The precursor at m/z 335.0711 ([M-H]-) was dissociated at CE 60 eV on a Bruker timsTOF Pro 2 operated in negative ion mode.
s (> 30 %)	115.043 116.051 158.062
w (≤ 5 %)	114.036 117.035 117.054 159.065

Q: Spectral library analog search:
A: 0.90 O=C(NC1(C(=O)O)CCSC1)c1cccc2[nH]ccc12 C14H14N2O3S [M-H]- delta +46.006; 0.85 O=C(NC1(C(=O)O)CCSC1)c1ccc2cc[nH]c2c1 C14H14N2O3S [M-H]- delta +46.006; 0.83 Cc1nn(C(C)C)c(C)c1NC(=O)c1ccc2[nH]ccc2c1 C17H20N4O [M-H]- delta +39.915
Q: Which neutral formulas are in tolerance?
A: C15H16N2O5S (+1.1 ppm), C12H23ClF2O2S2 (-3.7 ppm), C13H13FN6O2S (-6.2 ppm), C8H16F3N4O5P (-7.9 ppm), C12H20N2O5S2 (-8.9 ppm); 102 CHNOPSFCl formulas within 10 ppm
Q: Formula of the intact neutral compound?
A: C15H16N2O5S
Q: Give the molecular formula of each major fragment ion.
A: 158.062 C10H8NO-, 116.051 C8H6N-, 115.043 C8H5N-
Q: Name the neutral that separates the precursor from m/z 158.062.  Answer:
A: C5H7NO4S
Q: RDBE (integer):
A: 9
Q: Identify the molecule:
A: 2-[N-(prop-2-en-1-yl)-2-methyl-5-phenyl-1,3-oxazole-4-sulfonamido]acetic acid
Q: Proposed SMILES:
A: C=CCN(CC(=O)O)S(=O)(=O)c1nc(C)oc1-c1ccccc1
